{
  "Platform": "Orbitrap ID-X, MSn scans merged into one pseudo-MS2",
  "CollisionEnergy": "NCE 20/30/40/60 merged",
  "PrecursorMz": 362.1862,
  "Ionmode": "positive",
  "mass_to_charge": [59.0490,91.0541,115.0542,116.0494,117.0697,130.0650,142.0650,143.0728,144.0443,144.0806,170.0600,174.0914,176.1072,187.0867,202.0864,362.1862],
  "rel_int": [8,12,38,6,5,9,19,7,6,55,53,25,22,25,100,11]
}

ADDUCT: [M+H]+
FORMULA: C22H23N3O2
DIAGNOSTIC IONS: 130.0650 = indolylmethyl (quinolinium)
SMILES: COCCn1c(C(=O)NCCc2c[nH]c3ccccc23)cc2ccccc21
